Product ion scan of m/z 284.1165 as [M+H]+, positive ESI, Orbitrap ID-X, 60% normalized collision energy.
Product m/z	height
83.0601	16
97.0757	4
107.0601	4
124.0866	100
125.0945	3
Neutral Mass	283.1103
Formula	C11H17N5O2S
Groups	sulfonamide, pyrazole
Smiles	c1nn(CC)cc1S(=O)(=O)Nc1c(C)c(C)nn1C
